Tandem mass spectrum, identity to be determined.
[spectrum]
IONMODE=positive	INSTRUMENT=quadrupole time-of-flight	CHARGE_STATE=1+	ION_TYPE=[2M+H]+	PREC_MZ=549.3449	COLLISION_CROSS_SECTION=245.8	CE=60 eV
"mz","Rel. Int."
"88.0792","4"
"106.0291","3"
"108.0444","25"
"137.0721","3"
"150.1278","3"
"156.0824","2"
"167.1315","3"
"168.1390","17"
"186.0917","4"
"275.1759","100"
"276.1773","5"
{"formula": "C16H22N2O2", "smiles": "CC1(C)CN(C(=O)c2cccnc2)CC2(CCCC2)O1"}
